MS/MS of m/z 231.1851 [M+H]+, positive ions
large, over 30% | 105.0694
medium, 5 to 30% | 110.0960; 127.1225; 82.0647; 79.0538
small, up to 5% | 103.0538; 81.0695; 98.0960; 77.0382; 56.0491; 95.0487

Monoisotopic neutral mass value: 230.1783
Formulas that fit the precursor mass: C15H22N2 (-2.1 ppm)
Composition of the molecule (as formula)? C15H22N2
For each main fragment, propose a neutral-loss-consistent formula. 127.1225 C7H15N2+; 110.0960 C7H12N+; 105.0694 C8H9+; 82.0647 C5H8N+; 79.0538 C6H7+
Groups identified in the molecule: secondary amine, tertiary amine, benzene ring, piperidine
State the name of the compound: (R)-N-((S)-1-phenylethyl)quinuclidin-3-amine
Q: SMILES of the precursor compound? CC(NC1CN2CCC1CC2)c1ccccc1
Instrument: Orbitrap ID-X
Which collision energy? 60% (normalized)
